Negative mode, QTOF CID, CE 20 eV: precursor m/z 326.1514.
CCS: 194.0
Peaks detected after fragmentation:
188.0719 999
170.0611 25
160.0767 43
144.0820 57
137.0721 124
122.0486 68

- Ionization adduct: [M-H]-
- Precursor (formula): C18H20N3O3-
- Which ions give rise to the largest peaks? 188.0719 C11H10NO2-; 160.0767 C10H10NO-; 144.0820 C10H10N-; 137.0721 C7H9N2O-; 122.0486 C6H6N2O-
- Molecular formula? C18H21N3O3
- Number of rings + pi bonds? 10
- What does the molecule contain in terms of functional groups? alcohol, methoxy, urea, benzene ring, pyridine
- Enter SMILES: COc1ccc(NC(=O)NC2c3ccccc3CCC2O)c(C)n1
